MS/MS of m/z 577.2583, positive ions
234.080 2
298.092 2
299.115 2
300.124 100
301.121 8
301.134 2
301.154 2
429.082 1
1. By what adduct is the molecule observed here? [2M+Na]+
2. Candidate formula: C13H16FN5O
3. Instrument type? Bruker timsTOF Pro 2
4. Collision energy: 40 eV
5. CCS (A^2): 241.6
